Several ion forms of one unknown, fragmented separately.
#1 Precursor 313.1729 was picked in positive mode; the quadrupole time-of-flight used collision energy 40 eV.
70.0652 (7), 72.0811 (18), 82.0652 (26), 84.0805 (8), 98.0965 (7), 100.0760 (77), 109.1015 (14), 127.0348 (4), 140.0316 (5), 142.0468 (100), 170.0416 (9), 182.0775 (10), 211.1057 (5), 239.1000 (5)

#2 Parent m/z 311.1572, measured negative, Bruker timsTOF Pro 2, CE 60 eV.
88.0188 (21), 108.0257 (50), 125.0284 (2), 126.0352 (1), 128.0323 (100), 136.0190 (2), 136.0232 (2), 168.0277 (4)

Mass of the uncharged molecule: 312.1656 from 313.1729 as [M+H]+, 312.1645 from 311.1572 as [M-H]-.
What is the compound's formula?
C16H22F2N2O2
Note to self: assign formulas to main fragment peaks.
from the [M+H]+ precursor, 142.0468 C7H6F2N+; 109.1015 C8H13+; 100.0760 C5H10NO+; 82.0652 C5H8N+; 72.0811 C4H10N+
What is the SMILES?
CC1(C)CC(NCC(=O)Nc2cc(F)ccc2F)C(C)(C)O1
